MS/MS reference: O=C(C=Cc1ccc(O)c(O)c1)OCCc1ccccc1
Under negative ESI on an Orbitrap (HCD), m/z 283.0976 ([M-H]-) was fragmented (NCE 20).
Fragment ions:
m/z	intensidad	asignación
283.0966	999	C17H15O4-
179.0348	299	C9H7O4-
135.0451	63	C8H7O2-
161.0244	32	C9H5O3-
